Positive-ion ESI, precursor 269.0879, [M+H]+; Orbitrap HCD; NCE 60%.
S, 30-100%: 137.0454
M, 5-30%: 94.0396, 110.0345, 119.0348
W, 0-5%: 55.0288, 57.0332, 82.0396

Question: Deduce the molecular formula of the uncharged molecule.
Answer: C10H12N4O5
Question: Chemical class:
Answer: Nucleosides, nucleotides, and analogues > Purine nucleosides
Question: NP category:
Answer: Carbohydrates > Nucleosides
Question: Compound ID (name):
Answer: inosine
Question: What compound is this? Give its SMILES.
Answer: O=c1nc[nH]c2c1ncn2C1OC(CO)C(O)C1O
